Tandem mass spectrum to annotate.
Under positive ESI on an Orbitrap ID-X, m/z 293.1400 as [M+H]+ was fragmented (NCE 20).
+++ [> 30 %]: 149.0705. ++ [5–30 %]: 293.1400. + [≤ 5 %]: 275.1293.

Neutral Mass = 292.1324
Formula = C17H16N4O
Groups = amide; benzene ring; pyridine; pyrazole
Smiles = O=C(Nc1cccc2cccnc12)c1cnn2c1CCCC2
